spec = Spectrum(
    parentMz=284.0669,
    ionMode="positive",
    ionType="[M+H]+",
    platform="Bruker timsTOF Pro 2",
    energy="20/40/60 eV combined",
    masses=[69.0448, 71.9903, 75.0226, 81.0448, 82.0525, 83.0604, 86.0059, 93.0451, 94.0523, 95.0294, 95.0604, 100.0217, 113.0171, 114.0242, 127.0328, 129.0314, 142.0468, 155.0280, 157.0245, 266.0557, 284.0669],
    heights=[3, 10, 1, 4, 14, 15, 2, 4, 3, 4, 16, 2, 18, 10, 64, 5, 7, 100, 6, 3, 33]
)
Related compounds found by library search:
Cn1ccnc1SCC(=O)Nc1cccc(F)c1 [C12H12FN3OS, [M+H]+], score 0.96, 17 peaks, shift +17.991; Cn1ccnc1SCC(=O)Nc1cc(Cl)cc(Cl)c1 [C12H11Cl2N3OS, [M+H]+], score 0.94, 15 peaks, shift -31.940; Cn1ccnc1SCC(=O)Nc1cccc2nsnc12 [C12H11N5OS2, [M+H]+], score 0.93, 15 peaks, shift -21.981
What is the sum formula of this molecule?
C12H11F2N3OS
For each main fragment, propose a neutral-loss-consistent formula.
155.0280 C6H7N2OS+, 127.0328 C5H7N2S+, 113.0171 C4H5N2S+
Molecular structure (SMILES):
c1(SCC(=O)Nc2c(F)cccc2F)nccn1C
